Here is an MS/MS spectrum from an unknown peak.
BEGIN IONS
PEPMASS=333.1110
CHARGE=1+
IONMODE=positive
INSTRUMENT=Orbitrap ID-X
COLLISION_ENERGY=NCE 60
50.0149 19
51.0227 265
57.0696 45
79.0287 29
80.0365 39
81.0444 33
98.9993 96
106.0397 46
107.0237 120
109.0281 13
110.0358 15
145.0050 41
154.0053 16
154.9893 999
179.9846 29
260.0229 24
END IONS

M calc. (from [M+H]+): 333.1110 - 1.0073 = 332.1037 Da
Taking C16H17ClN4O2 from the 40 candidates at 5 ppm (-0.8 ppm error, RDBE 10).
Fragments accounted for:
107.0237 C5H3N2O+, loss of C11H15ClN2O
106.0397 C5H4N3+, loss of C11H14ClNO2
81.0444 C4H5N2+, loss of C12H13ClN2O2
80.0365 C4H4N2+, loss of C12H14ClN2O2
57.0696 C4H9+, loss of C12H9ClN4O2; butyl cation
Fragment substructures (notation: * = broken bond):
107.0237 *C(=O)c1ccnnc1
81.0444 *c1ccnnc1
80.0365 *c1ccnnc1
57.0696 *CC(C)C
Compound: CC(C)CNC(=O)c1ccc(NC(=O)c2ccnnc2)cc1Cl; Formula: C16H17ClN4O2
